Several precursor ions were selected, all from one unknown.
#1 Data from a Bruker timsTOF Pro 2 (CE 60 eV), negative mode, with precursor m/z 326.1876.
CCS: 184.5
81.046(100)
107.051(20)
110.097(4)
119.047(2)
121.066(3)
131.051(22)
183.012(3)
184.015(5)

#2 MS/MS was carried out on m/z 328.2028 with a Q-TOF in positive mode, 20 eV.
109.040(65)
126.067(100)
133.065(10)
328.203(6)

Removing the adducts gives 327.1949 from 326.1876 as [M-H]-; 327.1955 from 328.2028 as [M+H]+.
Question: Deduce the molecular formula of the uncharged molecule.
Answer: C19H25N3O2
Question: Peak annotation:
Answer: from the [M-H]- precursor, 131.051 C9H7O-, 107.051 C7H7O-, 81.046 C4H5N2-
Question: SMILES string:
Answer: c1(C(=O)NC2COc3ccc(C)cc32)cc(C)nn1C(CC)CC
Question: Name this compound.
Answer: 3-methyl-N-(5-methyl-2,3-dihydro-1-benzofuran-3-yl)-1-(pentan-3-yl)-1H-pyrazole-5-carboxamide
